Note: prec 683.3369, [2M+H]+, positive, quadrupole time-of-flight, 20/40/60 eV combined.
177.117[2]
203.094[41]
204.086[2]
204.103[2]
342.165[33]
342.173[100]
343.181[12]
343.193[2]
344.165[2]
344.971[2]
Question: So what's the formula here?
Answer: C18H20FN5O
Question: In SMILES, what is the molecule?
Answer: CC(C)c1nnc2ccc(NC(=O)NCCc3cccc(F)c3)cn12
